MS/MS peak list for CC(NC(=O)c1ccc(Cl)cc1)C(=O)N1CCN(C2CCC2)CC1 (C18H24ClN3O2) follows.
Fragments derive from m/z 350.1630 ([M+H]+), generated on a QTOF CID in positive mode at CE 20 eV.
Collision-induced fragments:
30-100%: [141.139 / 350.164]
5-30%: [182.038 / 210.033]
0-5%: [138.995]
